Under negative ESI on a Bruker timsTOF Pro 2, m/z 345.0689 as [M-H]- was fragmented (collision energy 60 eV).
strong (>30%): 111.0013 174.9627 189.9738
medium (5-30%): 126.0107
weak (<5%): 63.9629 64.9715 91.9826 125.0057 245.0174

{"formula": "C14H19ClN2O4S", "smiles": "S(=O)(=O)(c1cccc(Cl)c1)N1CC(C(=O)O)CC(N(C)C)C1"}
